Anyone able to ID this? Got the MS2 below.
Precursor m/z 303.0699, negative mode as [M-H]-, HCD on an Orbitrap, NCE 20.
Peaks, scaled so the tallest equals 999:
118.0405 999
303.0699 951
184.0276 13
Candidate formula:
C14H10F2N4O2
Give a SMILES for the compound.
O=C(Nc1cccc(OC(F)F)c1)c1ccc2nccn2n1
